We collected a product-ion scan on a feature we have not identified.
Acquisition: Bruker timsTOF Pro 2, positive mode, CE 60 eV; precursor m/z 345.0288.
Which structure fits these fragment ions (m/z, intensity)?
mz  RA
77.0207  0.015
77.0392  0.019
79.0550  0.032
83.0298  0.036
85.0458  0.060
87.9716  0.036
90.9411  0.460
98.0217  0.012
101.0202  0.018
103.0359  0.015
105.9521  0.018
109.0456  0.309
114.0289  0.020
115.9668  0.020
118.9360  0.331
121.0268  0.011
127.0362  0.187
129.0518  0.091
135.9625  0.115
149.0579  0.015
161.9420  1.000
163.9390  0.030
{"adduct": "[M+H]+", "formula": "C11H12ClF3N2O3S", "smiles": "O=C(NC(CC1CCCO1)C(F)(F)F)c1snc(O)c1Cl"}
